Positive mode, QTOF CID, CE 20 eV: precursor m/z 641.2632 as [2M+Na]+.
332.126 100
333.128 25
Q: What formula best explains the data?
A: C19H19NO3
Q: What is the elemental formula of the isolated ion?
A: C38H38N2NaO6+
Q: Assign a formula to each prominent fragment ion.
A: 332.126 C19H19NNaO3+
